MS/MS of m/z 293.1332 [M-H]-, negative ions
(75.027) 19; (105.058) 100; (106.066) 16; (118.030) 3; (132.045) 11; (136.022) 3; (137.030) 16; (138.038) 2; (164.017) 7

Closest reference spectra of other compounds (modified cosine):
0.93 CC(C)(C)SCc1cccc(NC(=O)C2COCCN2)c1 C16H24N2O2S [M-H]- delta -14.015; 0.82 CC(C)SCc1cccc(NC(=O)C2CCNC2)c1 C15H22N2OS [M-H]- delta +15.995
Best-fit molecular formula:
C15H22N2O2S
Label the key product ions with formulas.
137.030 C7H7NS-; 132.045 C8H6NO-; 106.066 C7H8N-; 105.058 C7H7N-; 75.027 C3H7S-
Canonical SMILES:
CC(C)SCc1cccc(NC(=O)C2COCCN2)c1
Q: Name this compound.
N-{3-[(propan-2-ylsulfanyl)methyl]phenyl}morpholine-3-carboxamide
Instrument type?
Bruker timsTOF Pro 2
Which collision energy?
60 eV
CCS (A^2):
176.2
